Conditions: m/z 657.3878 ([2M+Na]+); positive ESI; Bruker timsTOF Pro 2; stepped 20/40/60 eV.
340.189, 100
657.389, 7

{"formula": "C19H27NO3", "smiles": "COCC1CCN(C(=O)c2cccc(OCC=C(C)C)c2)CC1"}
